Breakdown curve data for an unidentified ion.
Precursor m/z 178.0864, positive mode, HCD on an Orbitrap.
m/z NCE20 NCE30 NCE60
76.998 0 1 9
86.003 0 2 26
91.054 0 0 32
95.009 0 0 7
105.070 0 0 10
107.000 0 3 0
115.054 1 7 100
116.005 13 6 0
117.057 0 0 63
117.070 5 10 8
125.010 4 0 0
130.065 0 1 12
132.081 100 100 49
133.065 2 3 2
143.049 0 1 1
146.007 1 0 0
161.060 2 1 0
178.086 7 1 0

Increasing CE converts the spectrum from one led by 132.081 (C9H10N+) to one led by 115.054 (C9H7+).
1. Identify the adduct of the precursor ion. [M+H]+
2. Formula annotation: C10H11NO2
3. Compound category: Organic acids and derivatives / Carboxylic acids and derivatives
4. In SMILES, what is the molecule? NC1(C(=O)O)Cc2ccccc2C1
